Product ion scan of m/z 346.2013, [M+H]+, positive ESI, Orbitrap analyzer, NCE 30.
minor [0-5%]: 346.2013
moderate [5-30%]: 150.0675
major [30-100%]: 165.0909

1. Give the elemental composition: C20H27NO4
2. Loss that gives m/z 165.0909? C10H15NO2
3. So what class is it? Benzene and substituted derivatives / Methoxybenzenes
4. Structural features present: alcohol, methoxy, secondary amine, benzene ring
5. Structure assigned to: Bevantolol
6. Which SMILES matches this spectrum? COc1ccc(CCNCC(O)COc2cccc(C)c2)cc1OC
